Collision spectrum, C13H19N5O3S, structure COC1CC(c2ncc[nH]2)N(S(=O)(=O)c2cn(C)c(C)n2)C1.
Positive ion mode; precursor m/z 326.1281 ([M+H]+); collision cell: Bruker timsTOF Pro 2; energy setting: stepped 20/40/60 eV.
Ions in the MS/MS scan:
95.061[9%] C5H7N2+; 101.017[19%] C3H5N2S+; 119.061[27%] C7H7N2+; 134.072[11%] C7H8N3+; 136.087[5%] C7H10N3+; 143.028[19%] C5H7N2OS+; 159.023[20%]; 166.098[14%] C8H12N3O+; 226.065[12%] C9H12N3O2S+; 232.076[7%] C8H14N3O3S+; 326.129[100%] C13H20N5O3S+
Collision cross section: 171.1
